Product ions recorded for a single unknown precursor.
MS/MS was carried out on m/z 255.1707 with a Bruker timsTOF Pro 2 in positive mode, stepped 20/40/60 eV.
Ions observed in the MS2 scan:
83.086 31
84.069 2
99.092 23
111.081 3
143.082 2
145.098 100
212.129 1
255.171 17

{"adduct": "[M+H]+", "neutral_mass": "254.1630", "formula": "C13H22N2O3", "groups": "carboxylic acid; amide; tertiary amine; piperazine", "name": "2-(4-cyclohexanecarbonylpiperazin-1-yl)acetic acid", "smiles": "O=C(O)CN1CCN(C(=O)C2CCCCC2)CC1"}
